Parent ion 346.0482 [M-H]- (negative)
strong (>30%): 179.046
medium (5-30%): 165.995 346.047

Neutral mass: 347.0551
Which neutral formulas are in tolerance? C13H12F3N3O3S (+0.9 ppm), C11H9N9O3S (+1.6 ppm), C7H13Cl2F2N9O (-9.6 ppm); 108 CHNOPSFCl formulas within 10 ppm
What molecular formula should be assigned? C13H12F3N3O3S
functional_groups: amide; furan; thiazole; trifluoromethyl
Can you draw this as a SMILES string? Cc1nc(C(F)(F)F)sc1C(=O)NCC(=O)NCc1ccco1
MS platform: Bruker timsTOF Pro 2
Collision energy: 20 eV
CCS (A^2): 182.2
